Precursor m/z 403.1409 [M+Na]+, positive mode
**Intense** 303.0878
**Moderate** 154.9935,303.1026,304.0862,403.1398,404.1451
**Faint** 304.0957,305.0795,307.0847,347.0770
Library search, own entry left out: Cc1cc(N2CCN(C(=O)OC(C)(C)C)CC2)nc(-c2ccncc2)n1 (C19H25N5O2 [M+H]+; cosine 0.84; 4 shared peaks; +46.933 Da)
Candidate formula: C19H25ClN2O4
Ion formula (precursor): C19H25ClN2NaO4+
Which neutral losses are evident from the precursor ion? C4H8 (butene) to 347.0770; C5H8O2 (a Boc group, as isobutene + CO2) to 303.0878
What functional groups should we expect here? amide, phenol, carbamate, benzene ring, piperidine, aryl chloride
Top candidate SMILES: CC(C)(C)OC(=O)N1CCC2(CC1)CCN2C(=O)c1ccc(O)c(Cl)c1
MS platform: Bruker timsTOF Pro 2
Which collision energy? stepped 20/40 eV
Collision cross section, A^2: 199.7
